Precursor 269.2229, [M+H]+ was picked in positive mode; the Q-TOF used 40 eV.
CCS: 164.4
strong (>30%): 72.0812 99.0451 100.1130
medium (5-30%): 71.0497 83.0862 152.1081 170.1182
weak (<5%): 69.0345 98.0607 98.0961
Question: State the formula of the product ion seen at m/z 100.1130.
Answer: C6H14N+
Question: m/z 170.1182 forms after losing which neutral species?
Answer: C6H13N
Question: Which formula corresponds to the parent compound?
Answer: C15H28N2O2
Question: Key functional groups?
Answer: amide; tertiary amine; piperidine
Question: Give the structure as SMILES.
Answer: CC1CCCN(C(C)(C)CNC(=O)C2CCOC2)C1
